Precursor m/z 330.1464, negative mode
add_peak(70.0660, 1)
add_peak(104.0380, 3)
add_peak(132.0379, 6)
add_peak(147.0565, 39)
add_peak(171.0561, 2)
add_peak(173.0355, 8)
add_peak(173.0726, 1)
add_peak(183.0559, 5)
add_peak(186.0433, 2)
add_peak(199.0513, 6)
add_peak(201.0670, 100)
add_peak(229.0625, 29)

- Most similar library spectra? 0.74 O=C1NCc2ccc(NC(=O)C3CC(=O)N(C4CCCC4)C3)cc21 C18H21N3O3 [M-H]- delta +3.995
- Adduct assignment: [M-H]-
- Mass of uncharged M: 331.1532
- Assigned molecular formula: C17H21N3O4
- Chemical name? N-(2-methyl-1,3-benzoxazol-5-yl)-4-(1,4-oxazepan-4-yl)-4-oxobutanamide
- Suggested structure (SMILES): Cc1nc2cc(NC(=O)CCC(=O)N3CCCOCC3)ccc2o1
- Instrument: Bruker timsTOF Pro 2
- Which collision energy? 40 eV
- CCS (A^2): 182.4
